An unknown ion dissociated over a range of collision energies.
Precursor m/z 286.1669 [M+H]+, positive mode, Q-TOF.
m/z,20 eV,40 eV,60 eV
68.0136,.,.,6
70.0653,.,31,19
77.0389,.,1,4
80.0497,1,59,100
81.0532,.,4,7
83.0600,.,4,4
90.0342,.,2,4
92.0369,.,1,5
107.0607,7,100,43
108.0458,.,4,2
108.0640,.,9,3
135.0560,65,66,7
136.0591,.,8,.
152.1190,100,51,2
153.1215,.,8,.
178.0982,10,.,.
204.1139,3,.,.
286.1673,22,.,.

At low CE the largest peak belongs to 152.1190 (C8H14N3+); by high CE, 80.0497 (C5H6N+) is largest.
Fragments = 178.0982 C9H12N3O+, 152.1190 C8H14N3+, 135.0560 C7H7N2O+, 107.0607 C6H7N2+, 80.0497 C5H6N+, 70.0653 C4H8N+
Formula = C15H19N5O
Smiles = C1CC(n2cc(C)cn2)CN1C(=O)c1c[nH]nc1C1CC1
Name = 1-[1-(3-cyclopropyl-1H-pyrazole-4-carbonyl)pyrrolidin-3-yl]-4-methyl-1H-pyrazole
